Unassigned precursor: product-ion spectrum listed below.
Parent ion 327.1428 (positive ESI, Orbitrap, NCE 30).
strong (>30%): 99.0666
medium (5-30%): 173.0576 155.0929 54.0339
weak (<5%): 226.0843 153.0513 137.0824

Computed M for [M+H]+: 327.1428 - 1.0073 = 326.1355
26 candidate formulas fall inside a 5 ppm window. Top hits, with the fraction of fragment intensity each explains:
C10H23N4O6P 0.0 ppm, 98%
C15H17F3N4O +0.2 ppm, 100%
C13H14N10O +1.0 ppm, 100%
C10H15FN10O2 -2.5 ppm, 100%
C13H14N10O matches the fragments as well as C15H17F3N4O; still, the formula is C15H17F3N4O (+0.2 ppm, RDBE 8).
Fragment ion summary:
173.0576 C9H8F3+, loss of C6H10N4O
155.0929 C6H11N4O+, loss of C9H7F3
153.0513 C9H7F2+, loss of C6H11FN4O
99.0666 C3H7N4+, loss of C12H11F3O
54.0339 C3H4N+, loss of C12H14F3N3O
Pieces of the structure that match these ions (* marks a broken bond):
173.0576 *C(C)c1ccc(C(F)(F)F)cc1
155.0929 *n1cc(CNC(=O)CC)nn1
99.0666 *NCc1cn(*)nn1
Answer: C15H17F3N4O, c1cc(C(F)(F)F)ccc1C(C)n1cc(CNC(=O)CC)nn1
Positional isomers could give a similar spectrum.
